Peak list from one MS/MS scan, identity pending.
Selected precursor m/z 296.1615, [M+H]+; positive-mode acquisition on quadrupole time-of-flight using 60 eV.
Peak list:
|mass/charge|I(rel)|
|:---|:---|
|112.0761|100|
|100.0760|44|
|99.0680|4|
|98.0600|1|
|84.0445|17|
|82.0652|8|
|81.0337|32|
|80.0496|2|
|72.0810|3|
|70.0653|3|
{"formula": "C14H21N3O4", "smiles": "CC1OCCN(CC(=O)N(C)Cc2ccco2)C1C(N)=O"}
